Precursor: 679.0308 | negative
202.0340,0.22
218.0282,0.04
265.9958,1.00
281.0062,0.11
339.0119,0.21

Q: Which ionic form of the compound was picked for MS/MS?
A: [2M-H]-
Q: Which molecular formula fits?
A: C13H12N2O5S2
Q: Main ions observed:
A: 281.0062 C11H9N2O3S2-, 265.9958 C11H8NO3S2-, 202.0340 C11H8NOS-
Q: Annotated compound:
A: 2-[3-(thiophene-3-amido)benzenesulfonamido]acetic acid
Q: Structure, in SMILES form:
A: O=C(O)CNS(=O)(=O)c1cccc(NC(=O)c2ccsc2)c1
Q: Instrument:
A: Bruker timsTOF Pro 2
Q: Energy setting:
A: 60 eV
Q: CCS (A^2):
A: 228.0
